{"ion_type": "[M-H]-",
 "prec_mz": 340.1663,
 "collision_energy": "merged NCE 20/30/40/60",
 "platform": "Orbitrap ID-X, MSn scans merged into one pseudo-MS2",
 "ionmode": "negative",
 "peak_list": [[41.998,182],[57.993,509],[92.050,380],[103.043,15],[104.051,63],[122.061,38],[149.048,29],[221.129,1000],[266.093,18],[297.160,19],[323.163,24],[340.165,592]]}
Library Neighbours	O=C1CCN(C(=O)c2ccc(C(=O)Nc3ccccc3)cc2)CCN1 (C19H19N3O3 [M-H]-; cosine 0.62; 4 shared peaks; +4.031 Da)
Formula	C19H23N3O3
Fragments	221.129 C12H17N2O2-, 122.061 C7H8NO-, 104.051 C7H6N-, 92.050 C6H6N-, 57.993 CNO2-, 41.998 CNO-
Class	Benzene and substituted derivatives / N-phenylureas
Groups	amide, urea, benzene ring
Smiles	CCCCN(Cc1ccc(C(=O)NO)cc1)C(=O)Nc1ccccc1
Name	Nexturastat A
